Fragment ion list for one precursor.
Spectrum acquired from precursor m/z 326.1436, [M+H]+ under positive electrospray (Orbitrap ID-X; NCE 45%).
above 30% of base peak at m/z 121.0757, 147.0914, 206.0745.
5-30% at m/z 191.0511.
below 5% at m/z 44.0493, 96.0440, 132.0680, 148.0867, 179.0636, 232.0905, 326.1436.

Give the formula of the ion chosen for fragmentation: C17H20N5S+
Assign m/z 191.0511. C9H9N3S+
The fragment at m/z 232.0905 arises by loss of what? C5H6N2
Provide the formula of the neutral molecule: C17H19N5S
Double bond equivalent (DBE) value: 11
SMILES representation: s1c(CC)cc2c(N3CCN(c4ccccn4)CC3)ncnc12
